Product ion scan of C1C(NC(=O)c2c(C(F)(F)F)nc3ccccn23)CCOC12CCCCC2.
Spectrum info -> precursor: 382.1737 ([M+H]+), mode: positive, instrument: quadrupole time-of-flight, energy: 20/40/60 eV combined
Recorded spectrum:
strong (>30%): 382.1746 [C19H23F3N3O2+] 167.0419 [C8H5F2N2+] 187.0487 [C8H6F3N2+]
medium (5-30%): 268.0703 [C12H9F3N3O+] 256.0701 [C11H9F3N3O+] 286.0804 [C12H11F3N3O2+] 230.0547 [C9H7F3N3O+]
weak (<5%): 170.0354 [C9H4N3O+]
CCS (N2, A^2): 191.7
